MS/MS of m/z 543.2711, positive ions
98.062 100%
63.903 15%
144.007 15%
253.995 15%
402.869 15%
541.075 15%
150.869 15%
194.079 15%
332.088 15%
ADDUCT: [2M+H]+
NEUTRAL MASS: 271.1321
FORMULA: C15H17N3O2
FRAGMENTS: 98.062 C5H8NO+
RDBE: 9
SMILES: CCc1ccccc1-c1noc(C2CC(=O)N(C)C2)n1
NAME: 4-[3-(2-ethylphenyl)-1,2,4-oxadiazol-5-yl]-1-methylpyrrolidin-2-one
INSTRUMENT: Bruker timsTOF Pro 2
COLLISION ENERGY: 60 eV
CCS: 216.2
